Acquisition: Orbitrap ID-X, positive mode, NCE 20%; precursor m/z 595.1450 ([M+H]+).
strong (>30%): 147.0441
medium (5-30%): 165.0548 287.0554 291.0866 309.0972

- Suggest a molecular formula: C30H26O13
- Main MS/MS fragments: 291.0866 C15H15O6+; 287.0554 C15H11O6+; 147.0441 C9H7O2+
- Number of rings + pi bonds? 18
- Chemical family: Phenylpropanoids and polyketides > Flavonoids > Flavonoid glycosides
- NP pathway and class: Shikimates and Phenylpropanoids > Flavonoids
- Resolved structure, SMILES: O=C(C=Cc1ccc(O)cc1)OCC1OC(Oc2c(-c3ccc(O)cc3)oc3cc(O)cc(O)c3c2=O)C(O)C(O)C1O
- Any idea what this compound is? Tiliroside
- It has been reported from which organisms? Quercus ilex, Phlomoides spectabilis and 44 more
